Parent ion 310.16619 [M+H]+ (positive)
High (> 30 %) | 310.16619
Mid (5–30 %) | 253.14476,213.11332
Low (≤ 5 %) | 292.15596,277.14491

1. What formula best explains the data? C17H19N5O
2. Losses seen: H2O (water) to 292.15596
3. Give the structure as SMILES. c1ccncc1-c1nc2c(c(NCC3CC(C)=NO3)n1)CCC2
4. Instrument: Orbitrap ID-X
5. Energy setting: NCE 20%
